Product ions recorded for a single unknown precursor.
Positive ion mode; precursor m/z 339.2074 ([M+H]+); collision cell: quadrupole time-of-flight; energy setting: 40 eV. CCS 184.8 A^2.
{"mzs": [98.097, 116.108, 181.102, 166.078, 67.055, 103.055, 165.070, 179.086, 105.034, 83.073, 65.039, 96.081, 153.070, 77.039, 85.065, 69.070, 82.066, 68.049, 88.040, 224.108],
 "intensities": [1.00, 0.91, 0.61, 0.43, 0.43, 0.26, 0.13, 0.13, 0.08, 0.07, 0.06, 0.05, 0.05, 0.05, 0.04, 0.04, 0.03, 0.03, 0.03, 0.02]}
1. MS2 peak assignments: 181.102 C14H13+, 179.086 C14H11+, 166.078 C13H10+, 165.070 C13H9+, 116.108 C6H14NO+, 103.055 C8H7+, 98.097 C6H12N+, 67.055 C5H7+
2. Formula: C21H26N2O2
3. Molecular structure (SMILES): c1ccccc1C(CNC(=O)N(C)CC1CC(O)C1)c1ccccc1
